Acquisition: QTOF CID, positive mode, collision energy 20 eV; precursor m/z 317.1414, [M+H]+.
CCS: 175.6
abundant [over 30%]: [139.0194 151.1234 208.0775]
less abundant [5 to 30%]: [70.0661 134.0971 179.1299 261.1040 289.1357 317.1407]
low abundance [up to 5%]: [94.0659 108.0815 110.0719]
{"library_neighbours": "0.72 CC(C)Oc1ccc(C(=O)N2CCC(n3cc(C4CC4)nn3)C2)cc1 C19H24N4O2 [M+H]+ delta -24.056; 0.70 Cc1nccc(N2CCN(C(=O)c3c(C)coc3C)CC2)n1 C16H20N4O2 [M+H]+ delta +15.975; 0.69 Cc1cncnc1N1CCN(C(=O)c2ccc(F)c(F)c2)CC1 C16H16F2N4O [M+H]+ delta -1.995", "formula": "C16H17FN4O2", "precursor_ion": "C16H18FN4O2+", "fragments": "208.0775 C11H11FNO2+, 139.0194 C7H4FO2+, 70.0661 C4H8N+", "diagnostic_ions": "70.0661 = pyrrolinium (proline/pyrrolidine immonium)", "groups": "amide, phenol, benzene ring, pyrrolidine, aryl fluoride", "smiles": "O=C(c1ccc(O)c(F)c1)N1CCC(n2cc(C3CC3)nn2)C1"}
